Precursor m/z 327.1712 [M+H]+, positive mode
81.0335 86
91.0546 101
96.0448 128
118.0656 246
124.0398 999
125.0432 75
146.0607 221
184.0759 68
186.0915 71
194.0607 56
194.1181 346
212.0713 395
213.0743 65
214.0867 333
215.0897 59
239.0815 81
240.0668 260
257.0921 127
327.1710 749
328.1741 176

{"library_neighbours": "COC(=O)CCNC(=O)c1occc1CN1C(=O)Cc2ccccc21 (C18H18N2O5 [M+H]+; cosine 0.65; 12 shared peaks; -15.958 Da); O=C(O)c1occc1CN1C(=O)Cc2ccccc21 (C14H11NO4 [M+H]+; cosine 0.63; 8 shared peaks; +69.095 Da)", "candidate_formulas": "C19H22N2O3 (+2.7 ppm), C9H20F6N6 (-4.4 ppm), C11H26N4O5S (+4.7 ppm), C17H19FN6 (-4.9 ppm); 40 CHNOPSFCl formulas within 10 ppm", "formula": "C19H22N2O3", "fragments": "212.0713 C13H10NO2+, 194.1181 C11H16NO2+, 124.0398 C6H6NO2+", "diagnostic_ions": "91.0546 = benzyl/tropylium", "name": "N-(3-methylbutan-2-yl)-3-[(2-oxo-2,3-dihydro-1H-indol-1-yl)methyl]furan-2-carboxamide", "smiles": "CC(C)C(C)NC(=O)c1occc1CN1C(=O)Cc2ccccc21", "instrument": "Bruker timsTOF Pro 2", "collision_energy": "20/40/60 eV combined", "ccs": "179.7"}
